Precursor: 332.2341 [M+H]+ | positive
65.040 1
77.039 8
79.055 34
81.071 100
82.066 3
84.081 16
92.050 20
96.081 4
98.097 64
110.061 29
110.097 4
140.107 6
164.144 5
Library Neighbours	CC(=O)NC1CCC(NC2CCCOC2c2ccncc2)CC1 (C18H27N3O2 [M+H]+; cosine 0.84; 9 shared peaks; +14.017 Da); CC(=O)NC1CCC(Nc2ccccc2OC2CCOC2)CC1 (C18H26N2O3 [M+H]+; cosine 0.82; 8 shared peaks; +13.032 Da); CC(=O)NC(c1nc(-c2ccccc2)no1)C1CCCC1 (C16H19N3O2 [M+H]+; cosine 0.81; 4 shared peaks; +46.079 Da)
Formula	C19H29N3O2
Rdbe	7
Groups	amide; tertiary amine; pyridine; piperidine
Name	N-(4-{4-[(6-methylpyridin-2-yl)oxy]piperidin-1-yl}cyclohexyl)acetamide
Smiles	CC(=O)NC1CCC(N2CCC(Oc3cccc(C)n3)CC2)CC1
Instrument	Bruker timsTOF Pro 2
Collision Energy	60 eV
Ccs	186.1
